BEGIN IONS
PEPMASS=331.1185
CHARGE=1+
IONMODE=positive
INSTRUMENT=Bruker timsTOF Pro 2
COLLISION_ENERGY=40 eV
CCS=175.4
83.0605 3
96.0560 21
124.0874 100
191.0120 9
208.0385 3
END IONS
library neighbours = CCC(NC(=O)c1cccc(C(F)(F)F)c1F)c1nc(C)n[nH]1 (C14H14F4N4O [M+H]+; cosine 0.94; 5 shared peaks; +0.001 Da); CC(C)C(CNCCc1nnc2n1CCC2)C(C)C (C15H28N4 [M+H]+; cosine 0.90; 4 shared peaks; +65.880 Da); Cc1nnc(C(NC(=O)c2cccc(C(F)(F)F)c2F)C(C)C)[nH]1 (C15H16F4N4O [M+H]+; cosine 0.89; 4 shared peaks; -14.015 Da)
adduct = [M+H]+
formula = C14H14F4N4O
groups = amide; benzene ring; trifluoromethyl; aryl fluoride
smiles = CCC(NC(=O)c1cc(C(F)(F)F)ccc1F)c1nc(C)n[nH]1
name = 2-fluoro-N-[1-(3-methyl-1H-1,2,4-triazol-5-yl)propyl]-5-(trifluoromethyl)benzamide
